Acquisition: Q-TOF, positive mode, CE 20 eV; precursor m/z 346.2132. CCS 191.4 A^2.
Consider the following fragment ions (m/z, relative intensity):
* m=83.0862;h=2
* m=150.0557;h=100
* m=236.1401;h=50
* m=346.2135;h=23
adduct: [M+H]+
neutral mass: 345.2052
formula: C19H27N3O3
fragments: 236.1401 C12H18N3O2+; 150.0557 C8H8NO2+
smiles: COc1nc(C)ccc1C(=O)N1CCN(C(=O)C2CCCCC2)CC1
